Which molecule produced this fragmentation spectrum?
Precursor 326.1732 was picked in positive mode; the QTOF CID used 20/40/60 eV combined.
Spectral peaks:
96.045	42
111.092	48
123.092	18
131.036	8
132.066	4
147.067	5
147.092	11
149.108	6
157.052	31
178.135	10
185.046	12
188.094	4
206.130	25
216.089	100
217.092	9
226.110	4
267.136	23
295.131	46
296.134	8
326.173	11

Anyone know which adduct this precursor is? [M+H]+
Molecular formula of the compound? C16H19N7O
Connectivity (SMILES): Cc1nn(C)c(C)c1C1C(Nc2ccc(C#N)nn2)CC(=O)N1C
